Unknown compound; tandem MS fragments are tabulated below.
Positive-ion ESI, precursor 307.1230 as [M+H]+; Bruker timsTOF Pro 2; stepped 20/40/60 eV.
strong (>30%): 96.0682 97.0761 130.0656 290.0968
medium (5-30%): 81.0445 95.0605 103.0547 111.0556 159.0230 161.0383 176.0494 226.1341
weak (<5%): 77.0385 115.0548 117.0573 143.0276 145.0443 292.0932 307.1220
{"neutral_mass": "306.1150", "precursor_ion": "C14H19N4O2S+", "fragments": "290.0968 C14H16N3O2S+, 130.0656 C9H8N+, 97.0761 C5H9N2+, 96.0682 C5H8N2+, 95.0605 C5H7N2+", "neutral_losses": "H3N (ammonia) to 290.0968", "diagnostic_ions": "77.0385 = phenyl", "formula": "C14H18N4O2S", "rdbe": "8", "groups": "primary amine, sulfonamide, benzene ring, imidazole", "smiles": "Cc1ncc(S(=O)(=O)NC2Cc3ccccc3C2N)n1C", "name": "N-[(1R,2R)-1-amino-2,3-dihydro-1H-inden-2-yl]-1,2-dimethyl-1H-imidazole-5-sulfonamide"}
